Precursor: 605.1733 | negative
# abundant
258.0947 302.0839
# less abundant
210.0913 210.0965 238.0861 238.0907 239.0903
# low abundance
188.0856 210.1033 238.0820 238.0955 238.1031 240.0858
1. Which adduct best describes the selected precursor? [2M-H]-
2. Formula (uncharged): C16H14FNO4
3. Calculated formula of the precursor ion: C32H27F2N2O8-
4. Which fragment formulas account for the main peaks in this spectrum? 302.0839 C16H13FNO4-, 238.0861 C15H12NO2-, 210.0913 C14H12NO-
5. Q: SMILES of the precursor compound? c1ccc(C2(CNC(=O)c3cc(C(=O)O)co3)CC2)c(F)c1
6. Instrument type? Bruker timsTOF Pro 2
7. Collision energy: 40 eV
8. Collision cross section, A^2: 245.7
